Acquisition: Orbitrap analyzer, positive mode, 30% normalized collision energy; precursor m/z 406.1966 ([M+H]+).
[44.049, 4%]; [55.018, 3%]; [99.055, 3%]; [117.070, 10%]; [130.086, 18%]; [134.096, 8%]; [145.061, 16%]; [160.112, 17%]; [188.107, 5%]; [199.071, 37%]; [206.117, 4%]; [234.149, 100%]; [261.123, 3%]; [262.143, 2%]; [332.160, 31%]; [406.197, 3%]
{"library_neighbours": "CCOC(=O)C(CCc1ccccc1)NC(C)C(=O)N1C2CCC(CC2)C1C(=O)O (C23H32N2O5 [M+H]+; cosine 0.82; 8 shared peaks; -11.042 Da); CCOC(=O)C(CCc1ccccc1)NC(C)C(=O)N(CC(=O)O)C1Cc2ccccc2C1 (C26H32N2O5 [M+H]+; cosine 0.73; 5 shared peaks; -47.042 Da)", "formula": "C20H27N3O6", "precursor_ion": "C20H28N3O6+", "class": "Amino acids, peptides, and analogues", "smiles": "C(=O)(OCC)C(CCc1ccccc1)NC(C)C(=O)N1C(=O)N(C)CC1C(=O)O", "name": "imidapril"}
